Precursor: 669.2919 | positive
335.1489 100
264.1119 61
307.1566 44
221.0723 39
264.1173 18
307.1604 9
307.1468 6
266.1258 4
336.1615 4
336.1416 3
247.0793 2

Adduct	[2M+H]+
Formula	C19H18N4O2
Precursor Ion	C38H37N8O4+
Fragments	335.1489 C19H19N4O2+; 307.1566 C18H19N4O+; 264.1119 C16H14N3O+; 221.0723 C14H9N2O+
Groups	amide, lactam, aniline nitrogen, nitrile, benzene ring, piperazine
Smiles	CC1C(=O)NCCN1C(=O)c1cccc(Nc2ccc(C#N)cc2)c1
Instrument	Bruker timsTOF Pro 2
Collision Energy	40 eV
Ccs	247.6
